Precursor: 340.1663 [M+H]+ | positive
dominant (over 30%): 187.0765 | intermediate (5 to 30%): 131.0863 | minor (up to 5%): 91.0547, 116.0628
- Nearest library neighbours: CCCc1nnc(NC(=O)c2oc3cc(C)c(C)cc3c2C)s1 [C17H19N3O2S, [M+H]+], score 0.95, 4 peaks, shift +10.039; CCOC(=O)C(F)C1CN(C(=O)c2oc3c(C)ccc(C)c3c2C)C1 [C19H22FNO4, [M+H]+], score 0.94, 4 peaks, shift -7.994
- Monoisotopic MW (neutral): 339.1583
- Molecular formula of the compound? C19H21N3O3
- Formula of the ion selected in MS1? C19H22N3O3+
- Fragment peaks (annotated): 187.0765 C12H11O2+; 131.0863 C10H11+
- Present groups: amide, benzene ring, pyrrolidine, furan
- Proposed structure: Cc1noc(C2CCCN2C(=O)c2oc3c(C)ccc(C)c3c2C)n1
- Instrument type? Bruker timsTOF Pro 2
- Energy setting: 40 eV
- Collision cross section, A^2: 181.4
